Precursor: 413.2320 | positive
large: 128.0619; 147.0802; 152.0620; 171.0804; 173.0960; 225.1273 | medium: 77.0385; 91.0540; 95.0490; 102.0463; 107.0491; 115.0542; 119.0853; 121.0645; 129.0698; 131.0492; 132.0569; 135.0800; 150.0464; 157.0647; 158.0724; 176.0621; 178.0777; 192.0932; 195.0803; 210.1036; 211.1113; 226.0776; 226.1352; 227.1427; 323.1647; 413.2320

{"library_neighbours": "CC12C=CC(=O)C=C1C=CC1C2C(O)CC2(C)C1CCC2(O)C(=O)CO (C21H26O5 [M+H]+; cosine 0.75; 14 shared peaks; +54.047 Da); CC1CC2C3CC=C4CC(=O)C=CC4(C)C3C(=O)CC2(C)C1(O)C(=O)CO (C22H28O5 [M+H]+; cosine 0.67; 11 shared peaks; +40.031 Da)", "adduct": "[M+H-H2O]+", "formula": "C25H34O6", "precursor_ion": "C25H33O5+", "fragments": "173.0960 C12H13O+, 171.0804 C12H11O+, 147.0802 C10H11O+", "class": "Lipids and lipid-like molecules > Steroids and steroid derivatives > Hydroxysteroids", "smiles": "CCCC1OC2CC3C4CCC5=CC(=O)C=CC5(C)C4C(O)CC3(C)C2(C(=O)CO)O1", "name": "budesonide", "instrument": "Orbitrap ID-X, MSn scans merged into one pseudo-MS2", "collision_energy": "stepped or merged NCE 20/30/40/60"}
